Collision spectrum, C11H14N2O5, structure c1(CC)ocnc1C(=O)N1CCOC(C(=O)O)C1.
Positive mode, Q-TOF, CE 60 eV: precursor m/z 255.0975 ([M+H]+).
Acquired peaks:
(68.0136 49), (78.0338 4), (94.0660 4), (96.0081 4), (124.0391 100), (142.0482 7).
